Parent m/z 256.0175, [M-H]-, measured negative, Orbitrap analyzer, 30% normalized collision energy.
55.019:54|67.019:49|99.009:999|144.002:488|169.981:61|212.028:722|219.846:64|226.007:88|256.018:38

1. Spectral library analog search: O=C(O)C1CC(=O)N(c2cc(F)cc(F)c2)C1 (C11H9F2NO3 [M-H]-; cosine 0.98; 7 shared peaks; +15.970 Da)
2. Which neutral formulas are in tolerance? C9H11ClF3NS (-2.0 ppm), C13H8NO3P (+2.3 ppm), C11H9ClFNO3 (-2.8 ppm); 15 CHNOPSFCl formulas within 5 ppm
3. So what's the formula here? C11H9ClFNO3
4. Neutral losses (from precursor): CH2O (formaldehyde) to 226.007; CO2 (carbon dioxide) to 212.028
5. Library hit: 1-(4-chloro-3-fluorophenyl)-5-oxopyrrolidine-3-carboxylic acid
6. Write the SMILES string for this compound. N1(c2ccc(Cl)c(F)c2)CC(C(=O)O)CC1=O
